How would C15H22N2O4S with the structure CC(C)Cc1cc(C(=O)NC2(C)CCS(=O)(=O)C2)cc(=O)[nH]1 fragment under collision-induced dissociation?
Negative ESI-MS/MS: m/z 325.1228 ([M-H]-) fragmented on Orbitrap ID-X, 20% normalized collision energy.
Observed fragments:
63.9620 [4]
78.9855 [18]
193.0978 [19]
249.1241 [3]
325.1226 [100]
